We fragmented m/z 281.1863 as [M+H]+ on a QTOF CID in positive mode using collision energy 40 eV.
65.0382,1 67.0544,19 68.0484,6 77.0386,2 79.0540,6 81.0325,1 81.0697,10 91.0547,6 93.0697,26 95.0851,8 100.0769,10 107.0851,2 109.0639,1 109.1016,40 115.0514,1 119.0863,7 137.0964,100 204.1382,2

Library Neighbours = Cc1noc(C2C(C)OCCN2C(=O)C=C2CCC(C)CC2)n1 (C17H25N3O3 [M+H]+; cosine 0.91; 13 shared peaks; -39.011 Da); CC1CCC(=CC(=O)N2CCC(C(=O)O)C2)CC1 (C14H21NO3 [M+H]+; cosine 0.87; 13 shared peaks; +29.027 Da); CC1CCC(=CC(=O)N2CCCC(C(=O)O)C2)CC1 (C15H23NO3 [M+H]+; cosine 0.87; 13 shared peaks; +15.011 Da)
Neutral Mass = 280.1787
Candidate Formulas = C15H24N2O3 (+1.2 ppm), C13H26F2N2S (+2.0 ppm), C10H25ClN6O (+4.2 ppm), C13H23F3N2O (+9.9 ppm); 13 CHNOPSFCl formulas within 10 ppm
Formula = C15H24N2O3
Fragments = 137.0964 C9H13O+; 109.1016 C8H13+; 93.0697 C7H9+
Smiles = COC1CC(C(N)=O)N(C(=O)C=C2CCC(C)CC2)C1
